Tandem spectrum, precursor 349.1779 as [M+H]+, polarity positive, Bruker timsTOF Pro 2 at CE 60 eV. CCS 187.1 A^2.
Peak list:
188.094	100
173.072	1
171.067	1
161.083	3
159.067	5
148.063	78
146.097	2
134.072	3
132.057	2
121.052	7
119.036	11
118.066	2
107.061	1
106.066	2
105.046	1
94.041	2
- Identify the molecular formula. C19H20N6O
- What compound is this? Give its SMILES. O=C(CNc1ncnc2c1ncn2C1CC1)N1CCCc2ccccc21
- Compound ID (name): 2-[(9-cyclopropyl-9H-purin-6-yl)amino]-1-(1,2,3,4-tetrahydroquinolin-1-yl)ethan-1-one
